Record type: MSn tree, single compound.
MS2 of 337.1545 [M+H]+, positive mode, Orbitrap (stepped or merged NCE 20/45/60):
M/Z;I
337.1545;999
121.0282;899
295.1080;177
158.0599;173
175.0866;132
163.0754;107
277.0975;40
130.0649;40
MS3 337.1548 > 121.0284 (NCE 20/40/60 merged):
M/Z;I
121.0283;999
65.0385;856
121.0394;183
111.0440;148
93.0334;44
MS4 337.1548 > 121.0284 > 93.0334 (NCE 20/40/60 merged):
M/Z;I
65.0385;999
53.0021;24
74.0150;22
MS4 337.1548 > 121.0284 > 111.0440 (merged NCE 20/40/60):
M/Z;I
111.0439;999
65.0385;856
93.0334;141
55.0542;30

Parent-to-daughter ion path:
C20H21N2O3+ -(C13H16N2O)-> C7H5O2+ -(CO)-> C6H5O+
Formula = C20H20N2O3
Smiles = CC(C)Oc1ccc(C(=O)NCc2cncc(-c3ccoc3)c2)cc1
